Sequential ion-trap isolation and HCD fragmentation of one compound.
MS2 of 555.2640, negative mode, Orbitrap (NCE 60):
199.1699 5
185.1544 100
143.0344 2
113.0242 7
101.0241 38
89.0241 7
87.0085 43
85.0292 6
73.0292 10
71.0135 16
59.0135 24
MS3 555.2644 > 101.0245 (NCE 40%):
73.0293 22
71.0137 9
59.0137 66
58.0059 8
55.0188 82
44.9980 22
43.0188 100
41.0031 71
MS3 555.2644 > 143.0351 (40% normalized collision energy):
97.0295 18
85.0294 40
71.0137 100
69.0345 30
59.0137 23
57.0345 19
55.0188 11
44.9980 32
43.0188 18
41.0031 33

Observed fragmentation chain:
C24H43O14- -(C20H38O11)-> C4H5O3-
C24H43O14- -(C18H36O10)-> C6H7O4-
- PRECURSOR_TYPE: [M+HCOO]-
- What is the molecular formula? C23H42O12
- Classification: Saccharolipids
- Elucidated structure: CC(C)CCCCCCCC(=O)OCC1OC(OC2OC(CO)C(O)C(O)C2O)C(O)C(O)C1O
